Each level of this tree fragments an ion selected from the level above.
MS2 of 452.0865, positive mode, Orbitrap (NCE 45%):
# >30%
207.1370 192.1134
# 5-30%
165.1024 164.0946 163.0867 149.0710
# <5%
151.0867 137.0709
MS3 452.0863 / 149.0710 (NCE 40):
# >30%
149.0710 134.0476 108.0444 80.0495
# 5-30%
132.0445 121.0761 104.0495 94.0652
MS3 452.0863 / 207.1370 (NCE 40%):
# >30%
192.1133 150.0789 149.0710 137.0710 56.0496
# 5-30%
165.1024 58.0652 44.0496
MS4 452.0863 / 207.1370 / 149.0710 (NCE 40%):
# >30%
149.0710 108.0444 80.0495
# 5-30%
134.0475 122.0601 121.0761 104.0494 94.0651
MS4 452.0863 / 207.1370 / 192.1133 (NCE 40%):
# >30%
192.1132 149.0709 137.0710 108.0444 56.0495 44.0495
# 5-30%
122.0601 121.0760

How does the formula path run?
C20H23ClN3O3S2+, minus C12H14ClNO2S2 gives C8H9N2O+
{"adduct": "[M+H]+", "formula": "C20H22ClN3O3S2", "smiles": "COc1ccc(NS(=O)(=O)c2sc3ccc(Cl)cc3c2C)cc1N1CCNCC1"}
